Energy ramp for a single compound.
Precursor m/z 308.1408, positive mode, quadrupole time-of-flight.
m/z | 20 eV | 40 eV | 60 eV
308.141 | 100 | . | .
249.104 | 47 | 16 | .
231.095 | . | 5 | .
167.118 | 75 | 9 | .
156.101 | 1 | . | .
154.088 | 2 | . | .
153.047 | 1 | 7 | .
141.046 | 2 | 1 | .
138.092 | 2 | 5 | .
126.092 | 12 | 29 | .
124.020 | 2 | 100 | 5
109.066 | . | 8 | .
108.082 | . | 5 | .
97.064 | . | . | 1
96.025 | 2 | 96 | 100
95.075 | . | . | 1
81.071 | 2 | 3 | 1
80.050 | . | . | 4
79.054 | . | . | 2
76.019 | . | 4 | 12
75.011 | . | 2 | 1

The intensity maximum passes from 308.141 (C15H19FN3O3+) at low energy to 96.025 (C5H3FN+) at high energy.
Question: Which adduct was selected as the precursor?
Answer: [M+H]+
Question: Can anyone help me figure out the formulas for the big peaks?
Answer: 249.104 C13H14FN2O2+, 167.118 C9H15N2O+, 126.092 C7H12NO+, 124.020 C6H3FNO+, 96.025 C5H3FN+
Question: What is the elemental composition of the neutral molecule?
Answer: C15H18FN3O3
Question: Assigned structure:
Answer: CNC(=O)C12CCOCC1CN(C(=O)c1ccc(F)cn1)C2
